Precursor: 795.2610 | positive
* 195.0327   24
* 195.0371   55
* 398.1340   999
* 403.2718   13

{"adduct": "[2M+H]+", "formula": "C18H21F2N3O3S", "precursor_ion": "C36H43F4N6O6S2+", "instrument": "Bruker timsTOF Pro 2", "collision_energy": "20 eV", "ccs": "268.6"}
